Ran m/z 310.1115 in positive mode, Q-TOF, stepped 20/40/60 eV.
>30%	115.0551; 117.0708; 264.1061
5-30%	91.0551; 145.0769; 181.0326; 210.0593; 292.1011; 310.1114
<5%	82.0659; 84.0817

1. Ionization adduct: [M+H]+
2. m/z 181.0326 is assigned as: C9H9O2S+
3. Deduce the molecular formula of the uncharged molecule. C15H19NO4S
4. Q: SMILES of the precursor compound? O=C(O)C1CCCN(S(=O)(=O)c2ccc3c(c2)CCC3)C1
